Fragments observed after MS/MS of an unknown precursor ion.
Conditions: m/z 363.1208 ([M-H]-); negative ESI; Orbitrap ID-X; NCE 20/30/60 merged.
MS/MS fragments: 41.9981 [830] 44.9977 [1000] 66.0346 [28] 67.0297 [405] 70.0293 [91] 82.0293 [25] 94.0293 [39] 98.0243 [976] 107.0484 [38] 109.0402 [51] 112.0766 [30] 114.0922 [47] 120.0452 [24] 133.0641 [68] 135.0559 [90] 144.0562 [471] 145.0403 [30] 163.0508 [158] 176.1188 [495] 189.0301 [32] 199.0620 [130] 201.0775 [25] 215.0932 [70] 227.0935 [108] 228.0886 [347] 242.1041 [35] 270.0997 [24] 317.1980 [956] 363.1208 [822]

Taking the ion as [M-H]-, the neutral mass is 363.1208 + 1.0073 = 364.1281 Da.
For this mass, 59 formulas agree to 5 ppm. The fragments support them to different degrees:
C18H16N6O3 -0.9 ppm, 86%
C10H20N8O5S +0.9 ppm, 81%
C14H20F3N4O2P +1.3 ppm, 81%
C10H18ClFN10O2 -1.6 ppm, 83%
C12H17N10O2P +2.0 ppm, 85%
Most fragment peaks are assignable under C18H16N6O3, so it is kept (-0.9 ppm, RDBE 14).
Fragment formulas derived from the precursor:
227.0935 C12H11N4O-, loss of C6H4N2O2
199.0620 C10H7N4O-, loss of C8H8N2O2
163.0508 C8H7N2O2-, loss of C10H8N4O
144.0562 C8H6N3-, loss of C10H9N3O3
70.0293 C3H4NO-, loss of C15H11N5O2
67.0297 C3H3N2-, loss of C15H12N4O3
41.9981 CNO-, loss of C17H15N5O2; cyanate
The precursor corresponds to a C18H16N6O3 species with structure C(CC(=O)NCc1ccnc(-n2ccnc2)c1)c1nc(-c2ccco2)no1.
